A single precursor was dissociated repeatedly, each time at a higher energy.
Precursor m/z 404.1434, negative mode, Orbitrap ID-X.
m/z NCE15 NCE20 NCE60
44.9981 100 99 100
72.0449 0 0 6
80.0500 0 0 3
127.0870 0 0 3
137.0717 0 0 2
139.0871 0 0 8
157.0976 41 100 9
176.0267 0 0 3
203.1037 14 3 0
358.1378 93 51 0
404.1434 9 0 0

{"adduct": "[M+HCOO]-", "formula": "C16H20F3N3O3", "smiles": "CNC(=O)CC1CN(C(=O)NCc2cccc(C(F)(F)F)c2)CC1O"}
